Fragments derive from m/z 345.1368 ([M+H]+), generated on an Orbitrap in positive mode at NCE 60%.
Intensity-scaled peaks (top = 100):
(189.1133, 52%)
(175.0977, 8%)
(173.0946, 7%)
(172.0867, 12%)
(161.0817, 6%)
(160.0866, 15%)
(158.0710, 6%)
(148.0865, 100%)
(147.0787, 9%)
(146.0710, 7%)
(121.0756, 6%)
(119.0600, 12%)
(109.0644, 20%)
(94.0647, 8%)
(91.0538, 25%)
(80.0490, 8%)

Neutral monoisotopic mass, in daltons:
344.1307
Assign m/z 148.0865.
C8H10N3+
Which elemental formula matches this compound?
C17H20N4O2S
functional_groups:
sulfonamide; benzene ring; pyrazole; pyrimidine
Annotation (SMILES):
Cc1cccc(S(=O)(=O)NCCCc2cnc3cc(C)nn3c2)c1
